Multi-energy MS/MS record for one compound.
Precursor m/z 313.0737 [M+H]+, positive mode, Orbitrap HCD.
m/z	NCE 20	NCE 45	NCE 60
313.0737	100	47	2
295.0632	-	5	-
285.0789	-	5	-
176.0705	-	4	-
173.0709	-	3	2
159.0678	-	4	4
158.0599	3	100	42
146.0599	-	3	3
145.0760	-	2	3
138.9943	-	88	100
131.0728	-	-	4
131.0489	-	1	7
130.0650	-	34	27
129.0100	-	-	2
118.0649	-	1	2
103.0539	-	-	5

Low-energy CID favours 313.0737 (C17H14ClN2O2+), whereas high-energy CID favours 138.9943 (C7H4ClO+).
Assigned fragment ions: 158.0599 C10H8NO+; 138.9943 C7H4ClO+; 130.0650 C9H8N+
What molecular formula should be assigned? C17H13ClN2O2
Suggested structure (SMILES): O=C(NCc1ccc(-c2ccco2)nc1)c1ccccc1Cl
